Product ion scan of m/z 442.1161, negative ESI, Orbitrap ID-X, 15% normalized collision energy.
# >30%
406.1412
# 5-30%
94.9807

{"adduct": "[M+Cl]-", "candidate_formulas": "C14H28ClF2N3O4S (+2.4 ppm), C20H20F3N3O3 (+2.5 ppm), C14H22FN5O8 (+3.6 ppm), C14H30FNO7S2 (+4.7 ppm); 77 CHNOPSFCl formulas within 5 ppm", "formula": "C20H20F3N3O3", "smiles": "C(F)(F)(F)c1ccc(C2C(=O)NCCN2C(=O)c2cncc(OC(C)C)c2)cc1"}
